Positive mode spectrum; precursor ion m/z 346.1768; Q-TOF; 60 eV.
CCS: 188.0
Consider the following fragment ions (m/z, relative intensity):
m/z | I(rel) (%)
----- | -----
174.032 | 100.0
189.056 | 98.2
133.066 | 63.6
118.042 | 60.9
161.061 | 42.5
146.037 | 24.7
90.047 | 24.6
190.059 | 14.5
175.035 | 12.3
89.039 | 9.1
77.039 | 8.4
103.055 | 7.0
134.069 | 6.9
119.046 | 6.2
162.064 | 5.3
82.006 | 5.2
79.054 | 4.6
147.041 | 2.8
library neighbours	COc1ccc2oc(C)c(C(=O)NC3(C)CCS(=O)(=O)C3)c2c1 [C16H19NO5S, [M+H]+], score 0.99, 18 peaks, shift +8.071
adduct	[M+H]+
neutral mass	345.1689
formula	C18H23N3O4
fragments	189.056 C11H9O3+, 161.061 C10H9O2+, 133.066 C9H9O+, 103.055 C8H7+, 77.039 C6H5+
smiles	COc1ccc2oc(C)c(C(=O)N3CCN(C(C)C(N)=O)CC3)c2c1
